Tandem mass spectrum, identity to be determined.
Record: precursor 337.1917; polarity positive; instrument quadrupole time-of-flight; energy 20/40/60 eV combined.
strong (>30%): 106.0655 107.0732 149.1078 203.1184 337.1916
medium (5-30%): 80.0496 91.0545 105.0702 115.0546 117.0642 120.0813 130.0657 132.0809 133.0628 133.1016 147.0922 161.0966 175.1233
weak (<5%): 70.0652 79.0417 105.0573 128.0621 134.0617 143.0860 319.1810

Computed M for [M+H]+: 337.1917 - 1.0073 = 336.1844
31 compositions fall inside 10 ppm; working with C21H24N2O2 (+1.9 ppm; RDBE 11).
Fragment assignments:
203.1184 C12H15N2O+, loss of C9H10O
149.1078 C9H13N2+, loss of C12H12O2
147.0922 C9H11N2+, loss of C12H14O2
107.0732 C7H9N+, loss of C14H16NO2
106.0655 C7H8N+, loss of C14H17NO2
Here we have 2-(2,3-dihydro-1H-inden-5-yloxy)-1-[2-(pyridin-2-yl)pyrrolidin-1-yl]propan-1-one, C21H24N2O2, whose SMILES is CC(Oc1ccc2c(c1)CCC2)C(=O)N1CCCC1c1ccccn1.
